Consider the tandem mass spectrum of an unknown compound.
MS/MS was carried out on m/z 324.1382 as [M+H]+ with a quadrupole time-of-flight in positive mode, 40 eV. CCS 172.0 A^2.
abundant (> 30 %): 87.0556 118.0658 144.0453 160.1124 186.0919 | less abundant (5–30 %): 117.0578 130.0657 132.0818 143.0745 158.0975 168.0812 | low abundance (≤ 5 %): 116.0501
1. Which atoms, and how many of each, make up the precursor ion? C15H22N3O3S+
2. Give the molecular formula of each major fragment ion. 186.0919 C12H12NO+; 160.1124 C11H14N+; 158.0975 C11H12N+; 144.0453 C9H6NO+; 130.0657 C9H8N+; 118.0658 C8H8N+; 117.0578 C8H7N+; 87.0556 C3H7N2O+
3. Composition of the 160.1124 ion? C11H14N+
4. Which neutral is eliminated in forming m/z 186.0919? C3H10N2O2S
5. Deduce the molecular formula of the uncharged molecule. C15H21N3O3S
6. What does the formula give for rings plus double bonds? 7
7. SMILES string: CCCn1c(C(=O)NCCNS(C)(=O)=O)cc2ccccc21
8. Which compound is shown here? N-(2-methanesulfonamidoethyl)-1-propyl-1H-indole-2-carboxamide
